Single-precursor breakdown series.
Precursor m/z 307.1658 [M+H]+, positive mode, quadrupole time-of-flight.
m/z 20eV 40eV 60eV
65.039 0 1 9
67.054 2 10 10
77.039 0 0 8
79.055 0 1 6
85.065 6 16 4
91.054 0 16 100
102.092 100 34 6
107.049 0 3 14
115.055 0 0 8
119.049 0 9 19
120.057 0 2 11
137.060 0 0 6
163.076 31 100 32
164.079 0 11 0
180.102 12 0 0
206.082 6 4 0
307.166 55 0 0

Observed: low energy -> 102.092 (C5H12NO+) base peak; high energy -> 91.054 (C7H7+) base peak.
Question: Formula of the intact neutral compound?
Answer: C16H22N2O4
Question: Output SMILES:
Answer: O=C(NCCc1ccc2c(c1)OCCO2)NCC1CCOC1
Question: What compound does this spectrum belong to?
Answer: 1-[2-(2,3-dihydro-1,4-benzodioxin-6-yl)ethyl]-3-[(oxolan-3-yl)methyl]urea
